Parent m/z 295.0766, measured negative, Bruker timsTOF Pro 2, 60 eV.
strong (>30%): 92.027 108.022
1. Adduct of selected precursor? [M-H]-
2. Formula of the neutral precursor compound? C13H16N2O4S
3. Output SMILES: CC(C)c1noc(C(C)S(=O)(=O)c2ccc(O)cc2)n1
